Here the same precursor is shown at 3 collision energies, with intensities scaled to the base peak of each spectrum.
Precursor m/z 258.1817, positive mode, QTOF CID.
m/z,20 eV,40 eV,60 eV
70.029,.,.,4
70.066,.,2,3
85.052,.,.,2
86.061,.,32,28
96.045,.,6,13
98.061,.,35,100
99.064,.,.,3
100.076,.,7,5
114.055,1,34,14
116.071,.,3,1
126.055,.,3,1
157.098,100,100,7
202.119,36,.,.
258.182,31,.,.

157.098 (C7H13N2O2+) dominates at low energy and 98.061 (C5H8NO+) at high energy.
adduct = [M+H]+
fragments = 202.119 C8H16N3O3+; 157.098 C7H13N2O2+; 114.055 C5H8NO2+; 98.061 C5H8NO+; 96.045 C5H6NO+; 86.061 C4H8NO+
formula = C12H23N3O3
smiles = CNC(=O)C1CN(CC(=O)NC(C)(C)C)CCO1
